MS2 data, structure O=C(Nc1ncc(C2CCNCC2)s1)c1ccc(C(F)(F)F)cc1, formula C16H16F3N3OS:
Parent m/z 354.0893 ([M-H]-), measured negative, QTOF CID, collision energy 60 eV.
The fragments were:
**Intense (above 30% of base peak)** 213.0287; 145.0270
**Moderate (5-30%)** 170.0229
**Faint (below 5%)** 181.0676; 148.0876
CCS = 185.8
